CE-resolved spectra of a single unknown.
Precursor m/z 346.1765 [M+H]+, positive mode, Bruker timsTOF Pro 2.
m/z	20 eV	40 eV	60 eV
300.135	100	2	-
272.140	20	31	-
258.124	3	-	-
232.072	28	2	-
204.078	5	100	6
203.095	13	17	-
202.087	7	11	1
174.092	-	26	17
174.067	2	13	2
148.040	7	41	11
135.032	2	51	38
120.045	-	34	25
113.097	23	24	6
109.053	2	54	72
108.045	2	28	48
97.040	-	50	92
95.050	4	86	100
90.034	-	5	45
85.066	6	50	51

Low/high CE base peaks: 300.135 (C16H18N3O3+) / 95.050 (C6H7O+).
Question: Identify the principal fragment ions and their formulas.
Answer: 300.135 C16H18N3O3+; 272.140 C15H18N3O2+; 232.072 C11H10N3O3+; 204.078 C10H10N3O2+; 203.095 C12H13NO2+; 202.087 C12H12NO2+; 174.092 C11H12NO+; 174.067 C9H8N3O+
Question: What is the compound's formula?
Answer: C18H23N3O4
Question: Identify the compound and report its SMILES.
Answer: CCOC1(C(=O)Nc2ccc(OCc3nc(C)no3)cc2)CCCC1
